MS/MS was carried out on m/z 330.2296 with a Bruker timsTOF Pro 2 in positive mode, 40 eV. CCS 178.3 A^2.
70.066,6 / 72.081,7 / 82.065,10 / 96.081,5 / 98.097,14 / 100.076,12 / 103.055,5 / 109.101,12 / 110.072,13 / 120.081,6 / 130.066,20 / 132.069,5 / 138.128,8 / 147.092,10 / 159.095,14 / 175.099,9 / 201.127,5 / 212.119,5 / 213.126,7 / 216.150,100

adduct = [M+H]+
formula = C18H27N5O
groups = secondary amine; benzene ring
smiles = Cc1cccc(C)c1-n1nnnc1CNC1CC(C)(C)OC1(C)C
